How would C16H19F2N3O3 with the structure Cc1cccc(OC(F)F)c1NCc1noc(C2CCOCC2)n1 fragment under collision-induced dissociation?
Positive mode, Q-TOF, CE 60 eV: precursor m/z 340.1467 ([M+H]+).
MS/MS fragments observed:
#mass/charge;intensity;ion
65.0396;3;
77.0394;3;
89.0391;4;C7H5+
91.0550;100;
109.0456;4;
116.0501;14;
117.0578;25;C8H7N+
118.0653;21;C8H8N+
132.0450;4;
133.0766;7;C8H9N2+
138.0717;9;C8H9FN+
143.0611;7;
146.0605;28;C9H8NO+
151.0433;3;C8H6FNO+
160.0874;11;C9H10N3+
166.0667;7;C9H9FNO+
Ion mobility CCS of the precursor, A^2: 181.5
